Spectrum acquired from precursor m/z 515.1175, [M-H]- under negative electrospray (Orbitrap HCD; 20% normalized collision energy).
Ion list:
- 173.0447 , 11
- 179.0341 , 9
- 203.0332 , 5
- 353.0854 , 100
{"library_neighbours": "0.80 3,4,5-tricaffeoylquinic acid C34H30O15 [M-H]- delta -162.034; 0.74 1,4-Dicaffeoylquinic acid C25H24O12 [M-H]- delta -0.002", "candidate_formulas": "C19H20ClF3N8O4 (-0.1 ppm), C17H16F4N10O5 (+1.3 ppm), C12H26Cl2F3N10O3P (-1.6 ppm), C25H24O12 (-3.9 ppm); 277 CHNOPSFCl formulas within 5 ppm", "formula": "C25H24O12", "fragments": "353.0854 C16H17O9-, 203.0332 C11H7O4-, 179.0341 C9H7O4-, 173.0447 C7H9O5-", "neutral_losses": "C9H6O3 (a caffeoyl unit) to 353.0854", "np_class": "Shikimates and Phenylpropanoids > Phenylpropanoids (C6-C3)", "smiles": "O=C(C=Cc1ccc(O)c(O)c1)OC1CC(O)(C(=O)O)CC(O)C1OC(=O)C=Cc1ccc(O)c(O)c1", "main_family": "Asteraceae"}
